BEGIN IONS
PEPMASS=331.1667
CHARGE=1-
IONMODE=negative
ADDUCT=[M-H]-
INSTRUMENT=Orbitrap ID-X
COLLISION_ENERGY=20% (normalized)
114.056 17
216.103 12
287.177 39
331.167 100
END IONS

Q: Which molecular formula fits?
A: C18H24N2O4
Q: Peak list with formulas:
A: 287.177 C17H23N2O2-; 216.103 C13H14NO2-; 114.056 C5H8NO2-
Q: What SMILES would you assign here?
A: CC(C)(C)c1ccc(C(=O)NCC(=O)NC(C(=O)O)C2CC2)cc1
